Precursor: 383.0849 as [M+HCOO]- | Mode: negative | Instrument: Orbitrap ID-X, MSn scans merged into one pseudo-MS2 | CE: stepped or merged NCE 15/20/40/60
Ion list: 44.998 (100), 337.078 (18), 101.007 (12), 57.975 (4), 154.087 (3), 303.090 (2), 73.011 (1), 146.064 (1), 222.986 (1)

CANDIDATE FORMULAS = C16H16ClF5 (+1.9 ppm), C12H12F2N8S (-2.0 ppm), C16H19ClN2O2S (+3.3 ppm), C14H12F6N2O (+3.9 ppm), C11H19FN4O3S2 (-4.6 ppm); 51 CHNOPSFCl formulas within 5 ppm
FORMULA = C16H19ClN2O2S
PRECURSOR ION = C17H20ClN2O4S-
FRAGMENTS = 337.078 C16H18ClN2O2S-, 57.975 CNS-
RDBE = 8
SMILES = CC(C)(C)NC(=O)CSCc1cc(-c2ccc(Cl)cc2)no1
